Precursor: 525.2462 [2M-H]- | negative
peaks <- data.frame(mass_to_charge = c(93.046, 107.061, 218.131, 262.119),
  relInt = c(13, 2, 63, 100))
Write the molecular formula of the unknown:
C13H17N3O3
Which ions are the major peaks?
262.119 C13H16N3O3-, 218.131 C12H16N3O-, 93.046 C5H5N2-
RDBE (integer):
7
What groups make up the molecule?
carboxylic acid, amide, piperidine
Connectivity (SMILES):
Cc1nccnc1C(=O)N1CCCCC1CC(=O)O
State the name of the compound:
2-[1-(3-methylpyrazine-2-carbonyl)piperidin-2-yl]acetic acid
Instrument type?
Bruker timsTOF Pro 2
CE:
20/40/60 eV combined
CCS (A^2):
223.7
